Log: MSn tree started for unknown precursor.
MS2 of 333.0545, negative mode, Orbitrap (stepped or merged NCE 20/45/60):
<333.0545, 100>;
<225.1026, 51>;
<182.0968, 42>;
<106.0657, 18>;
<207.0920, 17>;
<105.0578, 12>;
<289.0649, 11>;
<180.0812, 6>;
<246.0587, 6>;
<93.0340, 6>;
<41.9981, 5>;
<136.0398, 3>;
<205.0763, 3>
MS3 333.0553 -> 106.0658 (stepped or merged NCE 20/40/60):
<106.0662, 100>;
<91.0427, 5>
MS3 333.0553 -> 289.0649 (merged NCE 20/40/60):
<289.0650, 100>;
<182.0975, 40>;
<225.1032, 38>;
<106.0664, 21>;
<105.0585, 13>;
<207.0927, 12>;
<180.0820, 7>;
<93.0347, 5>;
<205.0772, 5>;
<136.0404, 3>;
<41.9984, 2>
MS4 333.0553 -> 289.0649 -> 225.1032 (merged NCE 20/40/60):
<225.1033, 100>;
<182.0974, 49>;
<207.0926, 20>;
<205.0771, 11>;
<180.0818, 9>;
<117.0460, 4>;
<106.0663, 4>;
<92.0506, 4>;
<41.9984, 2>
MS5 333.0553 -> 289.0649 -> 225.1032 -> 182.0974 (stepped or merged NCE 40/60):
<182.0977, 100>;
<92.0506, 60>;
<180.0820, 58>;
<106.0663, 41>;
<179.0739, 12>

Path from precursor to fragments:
C15H13N2O5S- -(C8H5NO5S)-> C7H8N-
C15H13N2O5S- -(CO2)-> C14H13N2O3S-
Q: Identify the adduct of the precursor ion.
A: [M-H]-
Q: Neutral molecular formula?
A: C15H14N2O5S
Q: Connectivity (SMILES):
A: c1(S(=O)(=O)Nc2ccc(C(=O)O)c(C)c2)ccc(C(N)=O)cc1
